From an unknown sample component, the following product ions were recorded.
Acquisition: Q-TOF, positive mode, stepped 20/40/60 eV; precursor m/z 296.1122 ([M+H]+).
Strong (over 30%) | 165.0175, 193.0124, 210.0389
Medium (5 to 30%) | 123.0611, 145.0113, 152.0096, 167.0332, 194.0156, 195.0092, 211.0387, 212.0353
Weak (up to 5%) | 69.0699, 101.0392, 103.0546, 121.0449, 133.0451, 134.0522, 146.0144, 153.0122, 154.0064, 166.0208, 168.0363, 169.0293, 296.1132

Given [M+H]+, one obtains M = 296.1122 - 1.0073 = 295.1049 Da.
The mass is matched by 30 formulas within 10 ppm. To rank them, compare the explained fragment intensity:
C8H15F2N7OS +7.6 ppm, 86%
C15H18FNO2S +2.4 ppm, 85%
C10H13N7O4 +6.9 ppm, 79%
C14H17NO6 -2.2 ppm, 77%
Same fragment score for C15H18FNO2S and C8H15F2N7OS; reported formula C15H18FNO2S (error +2.4 ppm, RDBE 7).
Product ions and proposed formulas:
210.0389 C10H9FNOS+, loss of C5H10O
193.0124 C10H6FOS+, loss of C5H13NO
167.0332 C9H8FS+, loss of C6H11NO2
165.0175 C9H6FS+, loss of C6H13NO2
152.0096 C8H5FS+, loss of C7H14NO2
69.0699 C5H9+, loss of C10H10FNO2S
Match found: C15H18FNO2S / Cc1c(C(=O)NC(C)(C)CCO)sc2cccc(F)c12
